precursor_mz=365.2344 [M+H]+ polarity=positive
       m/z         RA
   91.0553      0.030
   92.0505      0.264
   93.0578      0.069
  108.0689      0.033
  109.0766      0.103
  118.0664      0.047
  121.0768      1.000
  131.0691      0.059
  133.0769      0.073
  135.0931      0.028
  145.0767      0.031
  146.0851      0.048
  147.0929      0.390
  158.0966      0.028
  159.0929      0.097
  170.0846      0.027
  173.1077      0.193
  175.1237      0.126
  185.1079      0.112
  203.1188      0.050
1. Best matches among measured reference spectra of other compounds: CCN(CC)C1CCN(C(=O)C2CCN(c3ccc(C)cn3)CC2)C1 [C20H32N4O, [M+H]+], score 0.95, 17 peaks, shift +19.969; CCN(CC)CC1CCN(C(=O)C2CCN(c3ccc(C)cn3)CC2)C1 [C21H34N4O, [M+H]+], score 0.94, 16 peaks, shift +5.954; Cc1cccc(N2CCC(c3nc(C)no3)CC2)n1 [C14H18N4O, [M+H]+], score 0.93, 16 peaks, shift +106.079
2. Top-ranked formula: C22H28N4O
3. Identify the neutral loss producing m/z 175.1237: C11H14N2O
4. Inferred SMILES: Cc1ccc(N2CCC(C(=O)N3CCC(Nc4ccccc4)C3)CC2)nc1
5. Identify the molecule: 1-[1-(5-methylpyridin-2-yl)piperidine-4-carbonyl]-N-phenylpyrrolidin-3-amine
6. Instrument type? Bruker timsTOF Pro 2
7. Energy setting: 60 eV
8. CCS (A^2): 192.0
